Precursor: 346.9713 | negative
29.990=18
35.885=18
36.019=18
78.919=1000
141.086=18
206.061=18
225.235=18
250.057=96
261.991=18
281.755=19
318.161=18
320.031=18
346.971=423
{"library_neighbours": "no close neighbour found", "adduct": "[M-H]-", "neutral_mass": "347.9779", "formula": "C11H13BrN2O4S", "fragments": "78.919 Br-", "smiles": "CCOC(=O)c1nc(NC(=O)C2CCCO2)sc1Br", "instrument": "Bruker timsTOF Pro 2", "collision_energy": "20 eV", "ccs": "172.0"}
